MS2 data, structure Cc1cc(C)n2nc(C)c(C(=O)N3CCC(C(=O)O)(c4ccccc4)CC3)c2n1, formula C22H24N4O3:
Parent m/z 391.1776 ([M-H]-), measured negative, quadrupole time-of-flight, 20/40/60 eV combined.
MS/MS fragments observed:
strong (>30%): 347.1878 [C21H23N4O-]
medium (5-30%): 160.0883 [C9H10N3-] 266.1299 306.1614
weak (<5%): 145.0649 [C10H9O-] 186.0928 [C12H12NO-] 229.1097 [C12H13N4O-]
Ion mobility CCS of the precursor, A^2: 216.8
